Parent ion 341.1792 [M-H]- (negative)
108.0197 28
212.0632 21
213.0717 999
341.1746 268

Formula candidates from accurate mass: C21H27ClN2 (+0.6 ppm), C13H31ClN4O2S (+2.5 ppm), C19H23FN4O (+2.6 ppm), C15H31FO5S (-3.4 ppm), C18H27FO5 (+6.5 ppm); 41 CHNOPSFCl formulas within 10 ppm
Which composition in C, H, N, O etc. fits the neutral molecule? C19H23FN4O
Index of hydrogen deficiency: 10
Predicted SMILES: Cc1cc(F)cc2c(NCC3(N(C)C)CCOCC3)c(C#N)cnc12
MS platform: Bruker timsTOF Pro 2
Energy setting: 40 eV
Collision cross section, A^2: 183.8
